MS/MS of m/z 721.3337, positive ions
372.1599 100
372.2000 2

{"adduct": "[2M+Na]+", "neutral_mass": "349.1714", "formula": "C17H21F2N5O", "precursor_ion": "C34H42F4N10NaO2+", "instrument": "Bruker timsTOF Pro 2", "collision_energy": "40 eV", "ccs": "250.0"}
